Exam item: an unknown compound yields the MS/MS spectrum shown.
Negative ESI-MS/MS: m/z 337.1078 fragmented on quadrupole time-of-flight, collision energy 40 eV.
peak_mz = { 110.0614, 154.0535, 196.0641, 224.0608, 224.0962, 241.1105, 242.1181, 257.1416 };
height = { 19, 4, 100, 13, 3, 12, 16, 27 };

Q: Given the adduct [M-H]-, what is the neutral mass? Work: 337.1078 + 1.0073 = 338.1151 Da.
formula_candidates=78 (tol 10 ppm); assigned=C15H19ClN4O3; error=+1.5 ppm; rdbe=8
Breaking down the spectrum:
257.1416 C14H17N4O-, loss of CHClO2
224.0608 C10H11ClN3O-, loss of C5H7NO2
196.0641 C9H11ClN3-, loss of C6H7NO3
110.0614 C6H8NO-, loss of C9H10ClN3O2
Substructures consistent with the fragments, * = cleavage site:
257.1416 *c1cnc(N2CCCC2)nc1C(=O)NC(*)(C)C1CC1
224.0608 *c1ncc(Cl)c(C(=O)NC(*)(C)C2CC2)n1
So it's CC(NC(=O)c1nc(N2CCCC2)ncc1Cl)(C(=O)O)C1CC1, which fits C15H19ClN4O3.
